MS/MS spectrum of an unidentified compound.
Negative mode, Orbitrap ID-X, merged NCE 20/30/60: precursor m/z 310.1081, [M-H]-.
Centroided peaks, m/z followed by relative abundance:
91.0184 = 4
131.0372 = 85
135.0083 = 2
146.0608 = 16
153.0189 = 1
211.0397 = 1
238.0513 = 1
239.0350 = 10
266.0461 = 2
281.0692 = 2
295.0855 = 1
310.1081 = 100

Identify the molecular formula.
C18H17NO4
What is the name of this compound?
5-ethoxy-2-[4-(4-methoxyphenyl)-1,2-oxazol-5-yl]phenol
Annotated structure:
CCOc1ccc(-c2oncc2-c2ccc(OC)cc2)c(O)c1
